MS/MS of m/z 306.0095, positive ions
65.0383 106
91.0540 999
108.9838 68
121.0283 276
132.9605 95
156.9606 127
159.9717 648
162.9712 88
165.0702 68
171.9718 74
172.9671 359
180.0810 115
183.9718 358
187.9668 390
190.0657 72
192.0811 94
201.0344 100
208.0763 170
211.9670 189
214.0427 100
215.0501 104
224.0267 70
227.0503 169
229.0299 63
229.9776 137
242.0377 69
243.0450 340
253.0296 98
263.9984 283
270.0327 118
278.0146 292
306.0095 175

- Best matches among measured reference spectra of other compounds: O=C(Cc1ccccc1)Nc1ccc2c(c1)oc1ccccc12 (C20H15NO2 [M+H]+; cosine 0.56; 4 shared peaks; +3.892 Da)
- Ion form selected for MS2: [M+H]+
- What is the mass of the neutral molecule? 305.0010
- Which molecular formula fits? C15H9Cl2NO2
- Parent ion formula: C15H10Cl2NO2+
- Which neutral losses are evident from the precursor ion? CO (carbon monoxide) to 278.0146; ClH (hydrogen chloride) to 270.0327
- Elucidated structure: O=c1cc(Nc2cc(Cl)cc(Cl)c2)c2ccccc2o1
- Which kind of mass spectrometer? Orbitrap ID-X
- CE: NCE 60
